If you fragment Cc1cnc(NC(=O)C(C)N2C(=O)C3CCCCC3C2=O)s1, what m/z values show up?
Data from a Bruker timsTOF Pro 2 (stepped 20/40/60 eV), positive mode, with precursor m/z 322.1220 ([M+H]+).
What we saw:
180.103	100
322.122	49
115.033	29
70.029	16
81.070	14
109.101	9
109.065	6
208.097	5
304.111	5
152.107	4
124.112	4
79.054	4
Collision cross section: 175.1
